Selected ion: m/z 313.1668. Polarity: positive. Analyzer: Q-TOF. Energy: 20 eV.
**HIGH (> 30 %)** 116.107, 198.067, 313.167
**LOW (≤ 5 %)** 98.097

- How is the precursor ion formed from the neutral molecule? [M+H]+
- formula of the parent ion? C17H21N4O2+
- Assign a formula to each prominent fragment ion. 198.067 C11H8N3O+, 116.107 C6H14NO+
- For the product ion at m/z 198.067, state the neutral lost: C6H13NO
- Candidate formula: C17H20N4O2
- Total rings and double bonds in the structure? 10
- Structure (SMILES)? CC1CCN(C(=O)Nc2cnc(-c3ccccc3)nc2)C1CO
- Name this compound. 2-(hydroxymethyl)-3-methyl-N-(2-phenylpyrimidin-5-yl)pyrrolidine-1-carboxamide
